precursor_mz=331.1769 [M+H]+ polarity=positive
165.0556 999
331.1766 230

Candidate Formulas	C10H22N10OS (-0.8 ppm), C17H22N4O3 (+1.3 ppm), C13H26F3N2O2P (+3.7 ppm), C17H25ClF2N2 (+6.6 ppm), C12H28FN2O5P (-7.2 ppm); 39 CHNOPSFCl formulas within 10 ppm
Formula	C17H22N4O3
Fragments	165.0556 C9H9O3+
Smiles	COc1ccc(C(=O)N2CCCCC2c2n[nH]c(C)n2)cc1OC
Instrument	Bruker timsTOF Pro 2
Collision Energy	20 eV
Ccs	180.9
